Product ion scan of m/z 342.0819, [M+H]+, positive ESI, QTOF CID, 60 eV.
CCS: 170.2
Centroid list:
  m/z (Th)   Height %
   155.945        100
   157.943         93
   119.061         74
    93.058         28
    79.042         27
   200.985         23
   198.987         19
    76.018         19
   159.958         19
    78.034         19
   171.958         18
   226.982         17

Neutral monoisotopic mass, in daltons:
341.0739
Formula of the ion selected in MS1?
C14H21BrN3O2+
Identify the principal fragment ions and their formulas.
198.987 C7H8BrN2+, 155.945 C5H3BrN+, 119.061 C7H7N2+, 93.058 C6H7N+, 79.042 C5H5N+
m/z 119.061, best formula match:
C7H7N2+
Mass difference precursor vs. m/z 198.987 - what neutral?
C7H13NO2
Give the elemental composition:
C14H20BrN3O2
What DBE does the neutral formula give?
6
Which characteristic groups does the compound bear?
amide; aniline nitrogen; pyridine; aryl bromide
Any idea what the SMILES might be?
CC1CN(C(=O)c2cc(Br)cnc2N(C)C)CCCO1
